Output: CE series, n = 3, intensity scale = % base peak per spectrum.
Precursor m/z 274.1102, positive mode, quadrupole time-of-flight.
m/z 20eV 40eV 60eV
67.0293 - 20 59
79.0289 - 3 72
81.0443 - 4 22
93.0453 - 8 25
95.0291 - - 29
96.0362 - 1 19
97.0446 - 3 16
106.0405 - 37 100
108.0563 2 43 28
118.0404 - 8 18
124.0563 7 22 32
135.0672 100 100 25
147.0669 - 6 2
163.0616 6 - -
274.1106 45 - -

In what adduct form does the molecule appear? [M+H]+. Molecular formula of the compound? C13H12FN5O. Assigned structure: Cc1nn(CC(=O)Nc2ccc(F)cc2)c(N)c1C#N. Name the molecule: 2-(5-amino-4-cyano-3-methyl-1H-pyrazol-1-yl)-N-(4-fluorophenyl)acetamide.
